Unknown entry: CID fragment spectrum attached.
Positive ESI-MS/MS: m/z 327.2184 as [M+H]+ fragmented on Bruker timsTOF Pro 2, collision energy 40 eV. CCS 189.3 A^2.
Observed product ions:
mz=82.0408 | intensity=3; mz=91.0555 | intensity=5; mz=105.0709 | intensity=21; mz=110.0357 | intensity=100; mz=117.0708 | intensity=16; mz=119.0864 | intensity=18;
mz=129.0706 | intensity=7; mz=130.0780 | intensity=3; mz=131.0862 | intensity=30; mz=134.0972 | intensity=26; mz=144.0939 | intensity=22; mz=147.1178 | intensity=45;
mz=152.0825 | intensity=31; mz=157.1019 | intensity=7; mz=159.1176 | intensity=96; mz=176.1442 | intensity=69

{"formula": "C19H26N4O", "smiles": "CC(C)c1cccc2c1CCN(C(=O)Nc1ccn(C(C)C)n1)C2", "name": "5-(propan-2-yl)-N-[1-(propan-2-yl)-1H-pyrazol-3-yl]-1,2,3,4-tetrahydroisoquinoline-2-carboxamide"}
